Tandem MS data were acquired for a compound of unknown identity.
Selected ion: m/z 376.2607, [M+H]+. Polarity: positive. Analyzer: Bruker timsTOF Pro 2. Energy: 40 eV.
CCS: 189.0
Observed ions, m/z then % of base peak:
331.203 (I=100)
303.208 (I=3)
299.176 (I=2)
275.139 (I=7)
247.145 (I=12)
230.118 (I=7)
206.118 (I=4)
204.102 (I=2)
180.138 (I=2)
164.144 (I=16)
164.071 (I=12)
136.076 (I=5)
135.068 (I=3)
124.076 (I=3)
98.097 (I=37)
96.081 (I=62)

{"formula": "C21H33N3O3", "smiles": "CN(C)C(=O)c1ccc(OC)c(NCC2CCN(C(=O)CC(C)C)CC2)c1", "name": "4-methoxy-N,N-dimethyl-3-({[1-(3-methylbutanoyl)piperidin-4-yl]methyl}amino)benzamide"}
